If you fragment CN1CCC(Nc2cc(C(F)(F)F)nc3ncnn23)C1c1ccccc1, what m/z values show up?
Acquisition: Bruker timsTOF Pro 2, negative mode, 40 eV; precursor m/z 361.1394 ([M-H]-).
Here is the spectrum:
s, 30-100%: 228.051 241.058 240.051 202.035 361.142 201.040. m, 5-30%: 226.035 160.013 132.033. w, 0-5%: 145.052 174.016 255.062.
